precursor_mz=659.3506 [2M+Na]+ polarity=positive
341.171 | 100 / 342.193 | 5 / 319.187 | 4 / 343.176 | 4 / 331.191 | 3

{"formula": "C15H22N6O2", "fragments": "341.171 C15H22N6NaO2+", "instrument": "Bruker timsTOF Pro 2", "collision_energy": "20 eV", "ccs": "251.4"}
